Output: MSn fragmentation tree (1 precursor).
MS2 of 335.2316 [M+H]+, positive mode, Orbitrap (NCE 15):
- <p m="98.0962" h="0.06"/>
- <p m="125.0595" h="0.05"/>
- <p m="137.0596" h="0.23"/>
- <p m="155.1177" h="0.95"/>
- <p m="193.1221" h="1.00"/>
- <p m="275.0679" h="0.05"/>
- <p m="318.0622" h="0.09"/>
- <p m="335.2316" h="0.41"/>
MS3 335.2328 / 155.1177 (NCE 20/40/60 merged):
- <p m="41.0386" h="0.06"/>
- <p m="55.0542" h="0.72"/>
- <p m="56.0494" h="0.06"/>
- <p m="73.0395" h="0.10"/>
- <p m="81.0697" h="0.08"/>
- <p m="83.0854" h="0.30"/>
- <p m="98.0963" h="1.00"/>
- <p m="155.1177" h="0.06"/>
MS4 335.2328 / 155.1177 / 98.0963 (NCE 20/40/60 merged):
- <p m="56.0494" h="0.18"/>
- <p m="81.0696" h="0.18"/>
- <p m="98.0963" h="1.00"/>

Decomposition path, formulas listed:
C19H31N2O3+, minus C11H16O2 gives C8H15N2O+, minus C2H3NO gives C6H12N+
Empirical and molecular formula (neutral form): C19H30N2O3
Structure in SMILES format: CCCCOc1ccc(CNC(=O)NC2CCCCC2)cc1OC
